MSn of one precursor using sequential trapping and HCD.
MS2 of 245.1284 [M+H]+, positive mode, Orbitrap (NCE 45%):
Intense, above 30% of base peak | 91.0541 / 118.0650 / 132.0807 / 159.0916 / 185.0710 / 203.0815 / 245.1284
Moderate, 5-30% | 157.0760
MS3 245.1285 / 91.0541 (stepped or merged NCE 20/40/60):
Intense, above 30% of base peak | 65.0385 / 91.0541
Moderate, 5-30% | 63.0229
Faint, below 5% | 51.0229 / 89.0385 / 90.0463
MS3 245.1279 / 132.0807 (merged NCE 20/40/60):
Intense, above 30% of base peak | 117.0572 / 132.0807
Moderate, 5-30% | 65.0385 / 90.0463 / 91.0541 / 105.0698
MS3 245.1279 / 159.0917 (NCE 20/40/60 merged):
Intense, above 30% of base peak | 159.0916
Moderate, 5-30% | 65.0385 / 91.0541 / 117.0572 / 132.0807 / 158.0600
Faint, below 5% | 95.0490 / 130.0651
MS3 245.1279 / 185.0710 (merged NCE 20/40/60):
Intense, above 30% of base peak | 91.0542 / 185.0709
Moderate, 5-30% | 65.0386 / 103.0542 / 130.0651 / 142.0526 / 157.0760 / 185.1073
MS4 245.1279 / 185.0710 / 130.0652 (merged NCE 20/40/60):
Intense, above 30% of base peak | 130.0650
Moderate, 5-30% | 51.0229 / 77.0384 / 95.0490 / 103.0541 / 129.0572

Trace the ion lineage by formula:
C14H17N2O2+, minus C7H10N2O2 gives C7H7+
C14H17N2O2+, minus C4H6O2 gives C10H11N2+
C14H17N2O2+, minus C3H8O gives C11H9N2O+, minus C2HNO gives C9H8N+
What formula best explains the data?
C14H16N2O2
Canonical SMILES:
Cc1ccccc1-n1ncc(C(=O)O)c1C(C)C
